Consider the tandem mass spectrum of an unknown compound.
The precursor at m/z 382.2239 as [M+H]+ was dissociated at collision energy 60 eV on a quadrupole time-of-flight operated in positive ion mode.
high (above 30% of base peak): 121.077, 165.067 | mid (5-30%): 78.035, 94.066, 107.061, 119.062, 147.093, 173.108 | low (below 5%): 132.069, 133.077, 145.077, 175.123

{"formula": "C21H27N5O2", "smiles": "O=C(O)c1cccc(N2CCCC(CN3CCN(c4ccccn4)CC3)C2)n1"}
